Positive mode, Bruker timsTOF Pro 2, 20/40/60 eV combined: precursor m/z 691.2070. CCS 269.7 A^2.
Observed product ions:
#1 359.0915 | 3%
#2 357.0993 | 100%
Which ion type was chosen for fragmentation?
[2M+Na]+
Which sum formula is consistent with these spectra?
C15H18N4O3S
